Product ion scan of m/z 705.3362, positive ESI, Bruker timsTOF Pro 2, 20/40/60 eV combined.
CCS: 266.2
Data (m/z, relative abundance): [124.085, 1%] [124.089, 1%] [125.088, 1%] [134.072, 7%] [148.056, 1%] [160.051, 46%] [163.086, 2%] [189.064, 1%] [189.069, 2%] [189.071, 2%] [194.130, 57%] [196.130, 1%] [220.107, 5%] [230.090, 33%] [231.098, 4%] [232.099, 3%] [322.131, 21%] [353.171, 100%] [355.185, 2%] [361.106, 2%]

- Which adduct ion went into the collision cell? [2M+H]+
- neutral_monoisotopic_mass: 352.1648
- What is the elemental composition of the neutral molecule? C18H20N6O2
- Notes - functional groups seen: amide, lactam, benzene ring, imidazole, pyrazole
- Deduced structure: CN1C(=O)CCC(C(=O)Nc2nc3ccccc3[nH]2)C1c1ccnn1C
